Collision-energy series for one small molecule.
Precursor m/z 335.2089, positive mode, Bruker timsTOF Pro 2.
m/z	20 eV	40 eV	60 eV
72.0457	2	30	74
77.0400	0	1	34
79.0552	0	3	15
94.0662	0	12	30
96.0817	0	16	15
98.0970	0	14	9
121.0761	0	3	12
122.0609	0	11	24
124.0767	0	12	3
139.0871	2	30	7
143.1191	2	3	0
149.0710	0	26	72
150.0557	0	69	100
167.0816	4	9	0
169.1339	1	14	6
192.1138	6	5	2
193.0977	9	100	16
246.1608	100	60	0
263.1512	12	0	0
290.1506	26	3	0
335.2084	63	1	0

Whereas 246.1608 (C14H20N3O+) is the most intense fragment under gentle conditions, 150.0557 (C8H8NO2+) prevails under harsh ones.
Question: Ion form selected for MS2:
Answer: [M+H]+
Question: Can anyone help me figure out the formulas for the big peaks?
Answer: 290.1506 C15H20N3O3+, 263.1512 C13H19N4O2+, 246.1608 C14H20N3O+, 193.0977 C10H13N2O2+, 169.1339 C9H17N2O+, 150.0557 C8H8NO2+, 149.0710 C8H9N2O+, 139.0871 C7H11N2O+
Question: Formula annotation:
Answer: C17H26N4O3
Question: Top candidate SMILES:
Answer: CN(C)C(=O)N1CCN(C(=O)c2noc3c2CCCC3)C(C)(C)C1
